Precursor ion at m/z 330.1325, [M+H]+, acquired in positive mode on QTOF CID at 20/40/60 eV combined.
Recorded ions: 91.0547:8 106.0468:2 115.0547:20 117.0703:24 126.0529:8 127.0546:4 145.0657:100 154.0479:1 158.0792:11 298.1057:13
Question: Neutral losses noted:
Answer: CH4O (methanol) to 298.1057
Question: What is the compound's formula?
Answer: C16H18F3NO3
Question: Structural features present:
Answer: amide; methoxy; benzene ring; furan; trifluoromethyl
Question: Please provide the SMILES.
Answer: COCCN(CC(F)(F)F)C(=O)C(C)c1cc2ccccc2o1
